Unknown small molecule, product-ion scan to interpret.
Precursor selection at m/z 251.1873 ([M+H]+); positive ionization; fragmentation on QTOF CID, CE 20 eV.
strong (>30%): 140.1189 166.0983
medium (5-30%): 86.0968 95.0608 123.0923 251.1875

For [M+H]+ the neutral molecule weighs 251.1873 - 1.0073 = 250.1800.
Considering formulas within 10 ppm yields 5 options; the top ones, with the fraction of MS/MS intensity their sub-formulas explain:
C10H23FN4O2 -1.9 ppm, 11%
C13H22N4O +2.6 ppm, 100%
C11H27N2O2P -4.0 ppm, 84%
C12H27ClN2O -4.7 ppm, 32%
Final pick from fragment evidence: C13H22N4O, at +2.6 ppm, RDBE 5.
Main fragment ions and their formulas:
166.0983 C8H12N3O+, loss of C5H11N
140.1189 C7H14N3+, loss of C6H9NO
123.0923 C7H11N2+, loss of C6H12N2O
95.0608 C5H7N2+, loss of C8H16N2O
86.0968 C5H12N+, loss of C8H11N3O
Substructures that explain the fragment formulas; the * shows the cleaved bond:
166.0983 *C(=O)NCCCc1cn[nH]c1C
140.1189 *NCCCc1cn[nH]c1C
123.0923 *CCCc1cn[nH]c1C
95.0608 *Cc1cn[nH]c1C
What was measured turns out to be C1CCCC1NC(=O)NCCCc1cn[nH]c1C, i.e. C13H22N4O.
